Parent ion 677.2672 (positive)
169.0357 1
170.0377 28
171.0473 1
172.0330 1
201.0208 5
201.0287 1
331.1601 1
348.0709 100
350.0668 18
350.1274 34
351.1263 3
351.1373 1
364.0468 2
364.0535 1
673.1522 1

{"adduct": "[2M+Na]+", "formula": "C18H18FN3O2", "fragments": "350.1274 C18H18FN3NaO2+, 170.0377 C9H6FNNa+", "smiles": "NC(=O)c1ccc(C(=O)N2CCC(Cc3ccc(F)cc3)C2)cn1", "instrument": "Bruker timsTOF Pro 2", "collision_energy": "stepped 20/40/60 eV", "ccs": "253.3"}
